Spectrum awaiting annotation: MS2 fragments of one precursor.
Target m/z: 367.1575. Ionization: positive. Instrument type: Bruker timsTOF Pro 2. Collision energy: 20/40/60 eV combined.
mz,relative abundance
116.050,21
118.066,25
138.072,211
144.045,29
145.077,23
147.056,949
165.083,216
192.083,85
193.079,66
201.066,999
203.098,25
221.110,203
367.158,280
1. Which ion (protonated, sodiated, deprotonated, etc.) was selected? [M+H]+
2. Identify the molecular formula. C20H19FN4O2
3. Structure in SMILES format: O=C(CCn1cnc2ccccc2c1=O)Nc1ccc2c(c1F)CCNC2
